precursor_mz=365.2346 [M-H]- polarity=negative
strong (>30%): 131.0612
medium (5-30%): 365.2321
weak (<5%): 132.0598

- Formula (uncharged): C22H30N4O
- Canonical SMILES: C1CCCCC12CC2NC(=O)N1CCC(n2c(C)nc3ccccc32)CC1
- Which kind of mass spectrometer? Bruker timsTOF Pro 2
- Collision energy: 20/40/60 eV combined
- CCS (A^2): 197.6
